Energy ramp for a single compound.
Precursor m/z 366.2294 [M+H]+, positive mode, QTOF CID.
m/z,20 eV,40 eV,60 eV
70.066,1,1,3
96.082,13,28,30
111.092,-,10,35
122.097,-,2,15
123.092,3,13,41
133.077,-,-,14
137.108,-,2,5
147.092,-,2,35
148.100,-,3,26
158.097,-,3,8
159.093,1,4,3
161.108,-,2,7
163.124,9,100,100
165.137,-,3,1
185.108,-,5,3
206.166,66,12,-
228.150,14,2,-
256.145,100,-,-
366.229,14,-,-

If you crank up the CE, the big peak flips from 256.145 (C15H18N3O+) to 163.124 (C10H15N2+).
formula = C21H27N5O
smiles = Cc1ccccc1-c1noc(C(C)N2CCCC2c2c(C)nn(C)c2C)n1
